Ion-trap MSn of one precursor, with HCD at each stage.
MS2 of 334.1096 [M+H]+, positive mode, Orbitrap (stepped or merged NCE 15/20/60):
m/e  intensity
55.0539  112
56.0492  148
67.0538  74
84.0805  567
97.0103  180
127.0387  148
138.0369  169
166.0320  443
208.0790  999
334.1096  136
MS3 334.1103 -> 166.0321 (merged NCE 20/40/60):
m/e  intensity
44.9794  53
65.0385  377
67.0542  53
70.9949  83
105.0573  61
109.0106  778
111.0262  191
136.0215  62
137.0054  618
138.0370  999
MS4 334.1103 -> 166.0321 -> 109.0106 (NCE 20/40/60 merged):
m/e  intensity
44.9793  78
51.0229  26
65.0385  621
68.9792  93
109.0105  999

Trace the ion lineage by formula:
C17H20NO4S+ -(C9H12O3)-> C8H8NOS+ -(C2H3NO)-> C6H5S+
1. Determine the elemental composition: C17H19NO4S
2. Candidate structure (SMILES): Cc1cc(OC2CCN(C(=O)Cc3ccsc3)CC2)cc(=O)o1
